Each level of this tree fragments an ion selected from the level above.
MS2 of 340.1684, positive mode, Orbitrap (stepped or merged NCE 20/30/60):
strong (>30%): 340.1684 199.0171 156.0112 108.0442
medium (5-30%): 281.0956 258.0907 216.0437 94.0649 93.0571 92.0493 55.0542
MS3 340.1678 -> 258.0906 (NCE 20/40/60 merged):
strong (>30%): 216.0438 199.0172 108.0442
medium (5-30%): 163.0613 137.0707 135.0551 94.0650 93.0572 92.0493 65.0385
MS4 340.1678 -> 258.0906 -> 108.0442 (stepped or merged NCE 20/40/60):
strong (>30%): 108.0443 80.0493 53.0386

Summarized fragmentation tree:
C16H26N3O3S+ -(C6H10)-> C10H16N3O3S+ -(C4H10N2O2S)-> C6H6NO+
Precursor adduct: [M+H]+. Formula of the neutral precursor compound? C16H25N3O3S. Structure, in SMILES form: CC(C)NS(=O)(=O)c1ccc(NC(=O)NC2CCCCC2)cc1.
